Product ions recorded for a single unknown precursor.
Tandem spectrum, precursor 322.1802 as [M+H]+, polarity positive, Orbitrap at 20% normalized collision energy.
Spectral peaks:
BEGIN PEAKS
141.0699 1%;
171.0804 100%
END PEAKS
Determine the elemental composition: C21H23NO2
Propose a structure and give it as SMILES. COc1ccc(CCNCc2c(OC)ccc3ccccc23)cc1
Proper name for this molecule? N-[(2-methoxynaphthalen-1-yl)methyl]-2-(4-methoxyphenyl)ethanamine
